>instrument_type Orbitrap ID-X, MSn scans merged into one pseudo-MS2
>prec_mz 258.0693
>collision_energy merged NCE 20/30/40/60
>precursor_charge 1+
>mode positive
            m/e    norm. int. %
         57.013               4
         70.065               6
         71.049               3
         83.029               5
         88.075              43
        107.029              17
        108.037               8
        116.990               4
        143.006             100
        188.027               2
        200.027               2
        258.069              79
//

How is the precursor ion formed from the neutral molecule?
[M+H]+
Determine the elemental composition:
C12H13ClFNO2
Annotate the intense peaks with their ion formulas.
143.006 C7H5ClF+; 107.029 C7H4F+; 88.075 C4H10NO+
Determine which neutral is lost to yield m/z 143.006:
C5H9NO2
Predicted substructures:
amide, alcohol, benzene ring, aryl fluoride, aryl chloride
Structure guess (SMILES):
O=C(Cc1c(F)cccc1Cl)N1CC(CO)C1
